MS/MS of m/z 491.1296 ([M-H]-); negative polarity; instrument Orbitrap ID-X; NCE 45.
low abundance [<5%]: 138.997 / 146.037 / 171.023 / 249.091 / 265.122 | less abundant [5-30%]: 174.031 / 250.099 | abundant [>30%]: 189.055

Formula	C26H24N2O6S
Smiles	c1(C(=O)OC)sc(N2C(=O)C(=O)C(=C(O)c3ccc(OC)c(C)c3)C2c2ccc(C)cc2)nc1C
